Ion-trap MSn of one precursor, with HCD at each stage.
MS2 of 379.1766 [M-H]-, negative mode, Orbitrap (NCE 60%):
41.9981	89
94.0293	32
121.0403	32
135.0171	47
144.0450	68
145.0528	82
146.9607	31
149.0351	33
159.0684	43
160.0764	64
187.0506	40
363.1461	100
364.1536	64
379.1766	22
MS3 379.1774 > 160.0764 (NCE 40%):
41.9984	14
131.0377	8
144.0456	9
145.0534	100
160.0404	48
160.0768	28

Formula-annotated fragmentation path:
C21H23N4O3- -(C11H13N3O2)-> C10H10NO-
1. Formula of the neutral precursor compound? C21H24N4O3
2. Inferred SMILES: CC1(C)C(=O)Nc2cc(C(=O)NCc3cccc(N4CCOCC4)n3)ccc21
